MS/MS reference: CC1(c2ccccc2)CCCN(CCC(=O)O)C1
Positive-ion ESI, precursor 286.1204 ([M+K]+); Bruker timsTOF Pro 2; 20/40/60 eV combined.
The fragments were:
+++, > 30 %: 178.0619 [C8H13KNO+]; 286.1195 [C15H21KNO2+] | ++, 5–30 %: 79.0551 [C6H7+]; 81.0707 [C6H9+]; 109.0652 [C7H9O+]; 120.0562; 148.0511 [C7H11KN+]; 204.0411 | +, ≤ 5 %: 77.0395 [C6H5+]; 174.0305 [C8H9KNO+]
